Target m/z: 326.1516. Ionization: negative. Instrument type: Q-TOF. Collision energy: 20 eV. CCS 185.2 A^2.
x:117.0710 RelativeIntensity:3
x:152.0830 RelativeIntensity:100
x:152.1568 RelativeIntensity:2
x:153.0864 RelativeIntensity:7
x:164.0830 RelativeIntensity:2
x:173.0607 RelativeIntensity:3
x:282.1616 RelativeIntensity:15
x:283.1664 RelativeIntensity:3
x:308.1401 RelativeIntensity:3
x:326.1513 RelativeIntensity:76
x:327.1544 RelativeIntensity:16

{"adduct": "[M-H]-", "candidate_formulas": "C9H23FN7O3P (+1.4 ppm), C18H21N3O3 (+1.8 ppm), C14H25F3NO2P (+4.2 ppm), C11H26FN5OS2 (+7.9 ppm); 36 CHNOPSFCl formulas within 10 ppm", "formula": "C18H21N3O3", "groups": "carboxylic acid, amide, benzene ring, pyrrolidine, pyrazole", "smiles": "CCCc1cc(C(=O)N2CC(C(=O)O)C(c3ccccc3)C2)[nH]n1"}
